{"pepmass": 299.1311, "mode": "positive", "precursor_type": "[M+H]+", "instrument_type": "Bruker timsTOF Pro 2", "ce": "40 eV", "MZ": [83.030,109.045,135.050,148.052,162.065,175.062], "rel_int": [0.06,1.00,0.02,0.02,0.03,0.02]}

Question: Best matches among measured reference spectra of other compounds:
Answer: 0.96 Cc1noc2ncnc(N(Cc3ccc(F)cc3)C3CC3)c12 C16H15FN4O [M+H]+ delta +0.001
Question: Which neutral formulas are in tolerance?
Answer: C18H19ClN2 (+0.5 ppm), C8H22N6O2S2 (-2.5 ppm), C16H15FN4O (+2.8 ppm), C16H23FS2 (+4.4 ppm), C11H15F5N4 (+7.2 ppm); 32 CHNOPSFCl formulas within 10 ppm
Question: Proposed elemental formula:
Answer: C16H15FN4O
Question: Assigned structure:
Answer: Cc1noc2ncnc(N(Cc3ccccc3F)C3CC3)c12
